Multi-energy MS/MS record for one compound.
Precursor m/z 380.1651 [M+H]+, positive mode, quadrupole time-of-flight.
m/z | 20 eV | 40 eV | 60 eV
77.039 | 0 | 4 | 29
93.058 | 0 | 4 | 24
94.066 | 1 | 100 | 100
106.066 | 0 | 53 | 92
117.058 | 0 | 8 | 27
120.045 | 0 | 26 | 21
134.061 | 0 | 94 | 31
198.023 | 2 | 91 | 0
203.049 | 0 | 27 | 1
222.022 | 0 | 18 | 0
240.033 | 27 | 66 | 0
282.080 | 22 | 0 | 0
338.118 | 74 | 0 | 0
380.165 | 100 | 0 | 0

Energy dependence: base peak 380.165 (C18H26N3O4S+) at low CE -> 94.066 (C6H8N+) at high CE.
Chemical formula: C18H25N3O4S
Which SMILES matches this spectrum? CC(C)N(C(=O)CS(=O)(=O)Cc1nc(C(C)(C)C)no1)c1ccccc1
